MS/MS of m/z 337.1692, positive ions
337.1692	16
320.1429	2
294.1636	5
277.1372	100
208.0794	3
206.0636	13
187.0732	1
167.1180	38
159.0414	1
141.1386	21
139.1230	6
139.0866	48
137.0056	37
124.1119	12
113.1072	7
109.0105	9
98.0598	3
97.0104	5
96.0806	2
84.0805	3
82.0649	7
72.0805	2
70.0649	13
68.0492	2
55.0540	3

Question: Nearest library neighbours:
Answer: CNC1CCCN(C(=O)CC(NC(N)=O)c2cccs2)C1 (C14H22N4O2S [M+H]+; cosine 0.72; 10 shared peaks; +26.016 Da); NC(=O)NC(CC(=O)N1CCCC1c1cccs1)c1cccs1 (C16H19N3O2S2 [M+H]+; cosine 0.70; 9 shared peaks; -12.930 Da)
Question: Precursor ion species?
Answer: [M+H]+
Question: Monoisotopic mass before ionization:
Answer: 336.1620
Question: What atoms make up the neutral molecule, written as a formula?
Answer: C16H24N4O2S
Question: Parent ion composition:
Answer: C16H25N4O2S+
Question: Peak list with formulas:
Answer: 277.1372 C15H21N2OS+; 167.1180 C9H15N2O+; 139.0866 C7H11N2O+
Question: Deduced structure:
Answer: NC(=O)NC(CC(=O)N1CCC(N2CCCC2)C1)c1cccs1
Question: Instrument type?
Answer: Orbitrap ID-X
Question: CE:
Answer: merged NCE 20/30/60
